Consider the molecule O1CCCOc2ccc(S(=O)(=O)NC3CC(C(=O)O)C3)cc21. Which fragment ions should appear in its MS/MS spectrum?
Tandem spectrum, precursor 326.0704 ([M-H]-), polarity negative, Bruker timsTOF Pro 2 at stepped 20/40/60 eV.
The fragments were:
# abundant
326.071 [C14H16NO6S-] 228.035 [C9H10NO4S-]
# less abundant
252.104 213.022 149.061 [C9H9O2-] 136.041
CCS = 176.5
